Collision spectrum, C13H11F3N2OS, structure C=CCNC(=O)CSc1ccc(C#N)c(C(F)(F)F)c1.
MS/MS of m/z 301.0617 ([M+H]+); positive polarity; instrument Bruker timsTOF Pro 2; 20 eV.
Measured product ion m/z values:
{98.0595, 3};{99.0675, 4};{196.0020, 6};{213.0486, 5};{216.0094, 100};{241.0457, 6};{253.0595, 3};{281.0547, 9};{301.0623, 72}
CCS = 164.9
